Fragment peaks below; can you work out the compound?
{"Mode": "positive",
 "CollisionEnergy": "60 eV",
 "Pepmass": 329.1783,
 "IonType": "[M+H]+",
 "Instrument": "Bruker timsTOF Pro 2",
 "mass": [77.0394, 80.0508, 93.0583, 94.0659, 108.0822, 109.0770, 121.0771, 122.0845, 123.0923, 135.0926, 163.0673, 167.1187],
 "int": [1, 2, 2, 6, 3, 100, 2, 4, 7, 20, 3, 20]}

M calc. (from [M+H]+): 329.1783 - 1.0073 = 328.1710 Da
Candidates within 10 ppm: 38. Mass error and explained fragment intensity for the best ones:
C15H22F2N4O2 -0.2 ppm, 100%
C10H20N10O3 -2.9 ppm, 100%
C18H21FN4O +3.3 ppm, 100%
Spectrum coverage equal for C18H21FN4O and C10H20N10O3. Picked C18H21FN4O, +3.3 ppm, RDBE 10.
MS2 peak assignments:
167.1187 C9H15N2O+, loss of C9H7FN2
163.0673 C9H8FN2+, loss of C9H14N2O
Fragment-to-structure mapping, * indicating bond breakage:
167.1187 *Cc1c(C)nn(CCOC)c1C
163.0673 *Nc1ccnc2cc(F)ccc12
Identified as COCCn1nc(C)c(CNc2ccnc3cc(F)ccc23)c1C (molecular formula C18H21FN4O).
